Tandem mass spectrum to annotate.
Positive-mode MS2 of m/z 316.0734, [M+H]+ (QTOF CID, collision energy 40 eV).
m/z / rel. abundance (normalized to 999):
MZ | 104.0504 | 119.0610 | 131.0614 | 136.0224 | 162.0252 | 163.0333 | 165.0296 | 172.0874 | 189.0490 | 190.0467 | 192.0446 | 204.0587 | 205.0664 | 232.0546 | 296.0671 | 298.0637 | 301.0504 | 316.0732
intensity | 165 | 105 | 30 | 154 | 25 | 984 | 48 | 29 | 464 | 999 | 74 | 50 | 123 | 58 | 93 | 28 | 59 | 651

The [M+H]+ assignment implies a neutral mass of 316.0734 - 1.0073 = 315.0661 Da.
Accurate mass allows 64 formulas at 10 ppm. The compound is C13H12F3N3OS (+2.6 ppm, 8 rings plus double bonds).
Taking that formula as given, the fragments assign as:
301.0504 C12H10F3N3OS+, loss of a methyl radical (CH3)
296.0671 C13H12F2N3OS+, loss of hydrogen fluoride (FH)
232.0546 C11H10N3OS+, loss of C2H3F3
204.0587 C10H10N3S+, loss of C3H3F3O
Product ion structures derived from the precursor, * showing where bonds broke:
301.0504 *C(NC(=O)CC(F)(F)F)c1nc(-c2ccncc2)cs1
232.0546 *C(=O)NC(C)c1nc(-c2ccncc2)cs1
204.0587 *NC(C)c1nc(-c2ccncc2)cs1
Conclusion: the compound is CC(NC(=O)CC(F)(F)F)c1nc(-c2ccncc2)cs1, formula C13H12F3N3OS.
